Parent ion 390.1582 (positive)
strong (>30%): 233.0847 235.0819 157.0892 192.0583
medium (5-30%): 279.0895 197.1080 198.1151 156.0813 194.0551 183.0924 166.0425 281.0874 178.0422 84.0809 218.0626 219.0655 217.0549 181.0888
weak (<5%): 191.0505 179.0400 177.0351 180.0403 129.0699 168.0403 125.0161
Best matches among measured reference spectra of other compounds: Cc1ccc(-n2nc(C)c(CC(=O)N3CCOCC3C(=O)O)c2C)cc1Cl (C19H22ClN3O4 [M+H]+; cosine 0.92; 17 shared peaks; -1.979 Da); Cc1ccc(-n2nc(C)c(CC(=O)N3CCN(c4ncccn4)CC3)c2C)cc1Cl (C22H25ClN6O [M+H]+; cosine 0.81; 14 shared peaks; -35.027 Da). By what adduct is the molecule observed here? [M+H]+. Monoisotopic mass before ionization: 389.1506. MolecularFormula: C20H24ClN3O3. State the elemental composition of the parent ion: C20H25ClN3O3+. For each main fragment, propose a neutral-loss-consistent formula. 233.0847 C13H14ClN2+, 198.1151 C13H14N2+, 197.1080 C13H13N2+, 183.0924 C12H11N2+, 84.0809 C5H10N+. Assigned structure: Cc1ccc(-n2nc(C)c(CC(=O)N3CCCCC3C(=O)O)c2C)cc1Cl. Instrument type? Bruker timsTOF Pro 2. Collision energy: 60 eV. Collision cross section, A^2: 199.6.
